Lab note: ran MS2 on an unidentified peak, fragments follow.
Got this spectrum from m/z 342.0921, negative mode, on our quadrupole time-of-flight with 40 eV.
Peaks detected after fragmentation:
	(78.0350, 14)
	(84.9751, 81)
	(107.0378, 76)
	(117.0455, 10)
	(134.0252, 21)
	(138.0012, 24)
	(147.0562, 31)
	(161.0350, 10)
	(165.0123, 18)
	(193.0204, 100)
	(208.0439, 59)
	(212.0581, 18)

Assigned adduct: [M-H]-. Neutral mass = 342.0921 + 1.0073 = 343.0994 Da.
At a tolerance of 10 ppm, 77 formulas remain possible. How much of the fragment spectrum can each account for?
C17H17N3O3S +0.9 ppm, 100%
C10H17N9OS2 -1.1 ppm, 96%
C12H18ClN7OS +3.4 ppm, 96%
C11H18N7O2PS +3.9 ppm, 100%
Candidate C17H17N3O3S preferred (+0.9 ppm, RDBE 11); candidates such as C11H18N7O2PS achieve the same coverage only with more heteroatom kinds.
Fragments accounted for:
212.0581 C12H8N2O2-, loss of C5H8NOS
208.0439 C10H10NO2S-, loss of C7H6N2O
193.0204 C9H7NO2S-, loss of C8H9N2O
147.0562 C8H7N2O-, loss of C9H9NO2S
134.0252 C7H4NO2-, loss of C10H12N2OS
107.0378 C6H5NO-, loss of C11H11N2O2S
84.9751 C3HOS-, loss of C14H15N3O2
Putative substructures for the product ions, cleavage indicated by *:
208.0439 *SCC(*)C(=O)Nc1ccc(OC)cc1
134.0252 *Oc1ccc(NC(*)=O)cc1
107.0378 *C(=O)c1ccncc1
Assigned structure COc1ccc(NC(=O)C2CSCN2C(=O)c2ccncc2)cc1; molecular formula C17H17N3O3S.
